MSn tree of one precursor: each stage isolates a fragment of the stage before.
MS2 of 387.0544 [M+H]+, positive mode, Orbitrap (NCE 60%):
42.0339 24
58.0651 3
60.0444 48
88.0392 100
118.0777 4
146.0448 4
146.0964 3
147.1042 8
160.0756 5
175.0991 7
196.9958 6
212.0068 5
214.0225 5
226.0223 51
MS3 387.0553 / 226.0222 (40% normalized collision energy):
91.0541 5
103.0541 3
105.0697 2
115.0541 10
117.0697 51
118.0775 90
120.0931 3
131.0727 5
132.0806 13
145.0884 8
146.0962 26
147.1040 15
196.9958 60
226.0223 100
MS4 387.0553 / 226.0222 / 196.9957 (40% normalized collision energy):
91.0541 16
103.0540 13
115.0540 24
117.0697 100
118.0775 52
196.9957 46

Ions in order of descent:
C15H20BrN2O5+, minus C5H7NO5 gives C10H13BrN+, minus CH3N gives C9H10Br+
FORMULA	C15H19BrN2O5
CLASS	Carboxylic acids and derivatives / Amino acids, peptides, and analogues
NAME	Mebrofenin
SMILES	Cc1cc(C)c(NC(=O)CN(CC(=O)O)CC(=O)O)c(C)c1Br
